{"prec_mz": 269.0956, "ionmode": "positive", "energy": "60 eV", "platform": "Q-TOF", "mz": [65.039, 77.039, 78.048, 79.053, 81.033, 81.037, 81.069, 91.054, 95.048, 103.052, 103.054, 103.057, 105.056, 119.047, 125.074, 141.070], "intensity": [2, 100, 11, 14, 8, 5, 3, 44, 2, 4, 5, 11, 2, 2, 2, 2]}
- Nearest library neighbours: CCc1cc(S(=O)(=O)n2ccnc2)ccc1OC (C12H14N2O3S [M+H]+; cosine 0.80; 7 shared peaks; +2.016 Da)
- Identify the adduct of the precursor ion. [M+H]+
- MolecularFormula: C12H16N2O3S
- What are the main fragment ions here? 91.054 C7H7+, 81.033 C5H5O+, 79.053 C6H7+, 78.048 C6H6+, 77.039 C6H5+
- Fragment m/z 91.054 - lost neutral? C5H10N2O3S
- SMILES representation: N#CCCCS(=O)(=O)N1CCCC1c1ccco1
